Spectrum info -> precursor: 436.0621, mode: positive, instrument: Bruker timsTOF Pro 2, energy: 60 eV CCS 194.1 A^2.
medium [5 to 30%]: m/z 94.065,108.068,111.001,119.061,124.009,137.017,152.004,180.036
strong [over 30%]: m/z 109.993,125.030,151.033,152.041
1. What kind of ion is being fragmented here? [M+H]+
2. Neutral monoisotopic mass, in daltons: 435.0534
3. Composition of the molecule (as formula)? C16H16F3N3O4S2
4. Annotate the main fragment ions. 152.041 C7H8N2S+, 152.004 C6H4N2OS+, 151.033 C7H7N2S+, 137.017 C6H5N2S+, 125.030 C6H7NS+, 124.009 C5H4N2S+, 111.001 C4H3N2S+, 109.993 C4H2N2S+
5. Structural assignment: C(C)OC(=O)c1nc2c(s1)N(S(=O)(=O)c1ccc(C(F)(F)F)nc1)CCCC2
